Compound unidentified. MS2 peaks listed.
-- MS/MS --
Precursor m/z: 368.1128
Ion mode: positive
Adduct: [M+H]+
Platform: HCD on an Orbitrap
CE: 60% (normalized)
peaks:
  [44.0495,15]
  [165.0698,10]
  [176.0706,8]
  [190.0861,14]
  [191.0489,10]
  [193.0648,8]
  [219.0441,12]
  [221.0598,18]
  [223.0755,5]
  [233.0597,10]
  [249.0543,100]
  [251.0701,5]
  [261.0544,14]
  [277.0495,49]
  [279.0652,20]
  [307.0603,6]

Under [M+H]+, neutral M equals 368.1128 - 1.0073 = 367.1055 Da.
Filtering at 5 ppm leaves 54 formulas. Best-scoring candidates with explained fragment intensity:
C20H17NO6 -0.2 ppm, 100%
C11H19FN5O6P -0.5 ppm, 100%
C10H15F2N7O6 +0.9 ppm, 100%
Tied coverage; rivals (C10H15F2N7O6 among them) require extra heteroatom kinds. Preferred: C20H17NO6, -0.2 ppm, RDBE 13.
Peak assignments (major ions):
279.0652 C17H11O4+, loss of C3H7NO2
277.0495 C17H9O4+, loss of C3H9NO2
261.0544 C17H9O3+, loss of C3H9NO3
249.0543 C16H9O3+, loss of C4H9NO3
221.0598 C15H9O2+, loss of C5H9NO4
190.0861 C11H12NO2+, loss of C9H6O4
44.0495 C2H6N+, loss of C18H12O6
Product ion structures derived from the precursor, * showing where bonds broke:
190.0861 *C1c2cc3c(cc2CCN1C)OCO3
To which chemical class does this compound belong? Phthalide isoquinolines
Source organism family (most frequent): Papaveraceae
The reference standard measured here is bicuculline, C20H17NO6, CN1CCc2cc3c(cc2C1C1OC(=O)c2c1ccc1c2OCO1)OCO3.
